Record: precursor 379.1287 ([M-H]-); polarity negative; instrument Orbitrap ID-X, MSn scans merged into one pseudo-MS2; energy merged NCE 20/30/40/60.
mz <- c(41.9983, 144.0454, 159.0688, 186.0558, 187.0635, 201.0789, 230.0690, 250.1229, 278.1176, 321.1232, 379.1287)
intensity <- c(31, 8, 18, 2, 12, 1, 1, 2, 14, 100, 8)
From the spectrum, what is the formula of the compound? C21H20N2O5
Q: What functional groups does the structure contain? carboxylic acid; amide; ketone; benzene ring; indole
Known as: Varespladib
Give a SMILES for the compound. CCc1c(C(=O)C(N)=O)c2c(OCC(=O)O)cccc2n1Cc1ccccc1
